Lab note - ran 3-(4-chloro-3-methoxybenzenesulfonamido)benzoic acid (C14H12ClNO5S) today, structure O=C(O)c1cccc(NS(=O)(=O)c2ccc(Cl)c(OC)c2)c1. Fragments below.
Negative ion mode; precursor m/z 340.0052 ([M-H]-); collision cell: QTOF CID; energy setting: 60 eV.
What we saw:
126.996: 100 C6H4ClO-; 125.988: 79; 91.019: 63 C6H3O-; 190.958: 55 C6H4ClO3S-; 92.051: 20 C6H6N-; 154.980: 18 C6H3O3S-; 141.983: 16; 216.021: 9; 110.999: 7 C6H4Cl-; 217.027: 7
140.999: 3; 90.034: 3 C6H4N-; 217.034: 3; 65.002: 2; 280.993: 2 C12H8ClNO3S-; 153.059: 2; 155.038: 2; 77.964: 2 NO2S-
CCS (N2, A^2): 174.6
